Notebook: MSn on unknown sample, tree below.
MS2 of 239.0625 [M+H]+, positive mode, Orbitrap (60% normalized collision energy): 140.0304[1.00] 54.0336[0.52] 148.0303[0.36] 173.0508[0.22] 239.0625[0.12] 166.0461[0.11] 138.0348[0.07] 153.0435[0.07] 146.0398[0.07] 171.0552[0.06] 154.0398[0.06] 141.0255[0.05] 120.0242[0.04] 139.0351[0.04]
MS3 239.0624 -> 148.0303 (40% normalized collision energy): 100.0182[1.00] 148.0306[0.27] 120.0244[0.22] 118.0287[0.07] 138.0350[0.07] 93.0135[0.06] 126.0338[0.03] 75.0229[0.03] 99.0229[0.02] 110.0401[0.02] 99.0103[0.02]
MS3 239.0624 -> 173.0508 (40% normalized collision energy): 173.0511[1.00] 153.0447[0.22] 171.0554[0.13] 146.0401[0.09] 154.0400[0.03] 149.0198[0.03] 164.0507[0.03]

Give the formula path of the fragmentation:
C11H9F2N2O2+ -(CH3FO2)-> C10H6FN2+
Chemical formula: C11H8F2N2O2
Proposed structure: Cc1cn(-c2c(F)cccc2F)nc1C(=O)O
